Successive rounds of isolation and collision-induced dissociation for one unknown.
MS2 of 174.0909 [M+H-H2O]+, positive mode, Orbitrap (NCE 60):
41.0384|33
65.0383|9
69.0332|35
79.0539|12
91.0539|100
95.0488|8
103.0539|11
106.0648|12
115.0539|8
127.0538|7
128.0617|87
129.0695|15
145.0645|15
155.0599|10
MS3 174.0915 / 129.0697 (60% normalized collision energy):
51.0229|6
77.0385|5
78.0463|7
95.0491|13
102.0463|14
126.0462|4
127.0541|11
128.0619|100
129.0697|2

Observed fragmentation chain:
C11H12NO+, minus CH3NO gives C10H9+
1. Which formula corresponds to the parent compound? C11H13NO2
2. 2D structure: C1CNC(c2ccccc2)C1C(=O)O
